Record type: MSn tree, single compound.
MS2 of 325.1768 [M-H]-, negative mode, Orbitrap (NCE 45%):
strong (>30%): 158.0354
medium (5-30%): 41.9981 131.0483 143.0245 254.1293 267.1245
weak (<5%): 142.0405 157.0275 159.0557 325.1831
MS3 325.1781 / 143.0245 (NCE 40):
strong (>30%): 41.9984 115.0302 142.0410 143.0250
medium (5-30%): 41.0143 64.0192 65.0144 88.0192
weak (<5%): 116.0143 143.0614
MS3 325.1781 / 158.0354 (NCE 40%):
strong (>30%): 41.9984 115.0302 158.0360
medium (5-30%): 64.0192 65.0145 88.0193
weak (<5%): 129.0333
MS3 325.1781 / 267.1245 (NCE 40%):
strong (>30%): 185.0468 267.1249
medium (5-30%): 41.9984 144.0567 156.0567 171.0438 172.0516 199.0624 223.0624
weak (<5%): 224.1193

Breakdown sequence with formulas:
C17H21N6O-, minus C2H6N2 gives C15H15N4O-
- Best-fit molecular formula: C17H22N6O
- What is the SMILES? CCn1nnnc1-c1cccc(NC(=O)N2CCC(C3CC3)C2)c1
